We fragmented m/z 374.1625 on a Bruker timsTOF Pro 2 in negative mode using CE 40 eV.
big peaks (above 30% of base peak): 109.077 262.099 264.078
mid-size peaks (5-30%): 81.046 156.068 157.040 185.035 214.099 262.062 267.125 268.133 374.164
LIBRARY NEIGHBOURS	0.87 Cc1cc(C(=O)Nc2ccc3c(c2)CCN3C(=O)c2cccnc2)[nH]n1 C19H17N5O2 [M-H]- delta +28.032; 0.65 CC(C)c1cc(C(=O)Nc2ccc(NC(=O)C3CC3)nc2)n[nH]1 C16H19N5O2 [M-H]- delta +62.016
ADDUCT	[M-H]-
NEUTRAL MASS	375.1695
FORMULA	C21H21N5O2
GROUPS	amide, benzene ring, pyridine, pyrazole
SMILES	CCCc1cc(C(=O)Nc2ccc3c(c2)CCN3C(=O)c2cccnc2)[nH]n1
